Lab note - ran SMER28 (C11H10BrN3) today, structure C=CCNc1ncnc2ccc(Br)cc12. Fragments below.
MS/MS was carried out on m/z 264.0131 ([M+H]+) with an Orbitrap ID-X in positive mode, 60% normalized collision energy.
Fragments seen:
41.0385 100
58.0650 57
131.0730 45
158.0839 78
206.9563 49
221.9788 43
223.9820 72
237.0025 63
